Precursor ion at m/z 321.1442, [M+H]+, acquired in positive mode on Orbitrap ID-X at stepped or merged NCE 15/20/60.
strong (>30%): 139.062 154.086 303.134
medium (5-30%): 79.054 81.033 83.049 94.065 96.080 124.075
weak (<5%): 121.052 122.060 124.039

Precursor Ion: C16H21N2O5+
Fragments: 303.134 C16H19N2O4+; 154.086 C8H12NO2+; 139.062 C7H9NO2+; 124.075 C7H10NO+; 96.080 C6H10N+; 94.065 C6H8N+; 81.033 C5H5O+; 79.054 C6H7+
Formula: C16H20N2O5
Smiles: COc1cccc(NC(=O)NCC(C)(O)c2ccco2)c1OC
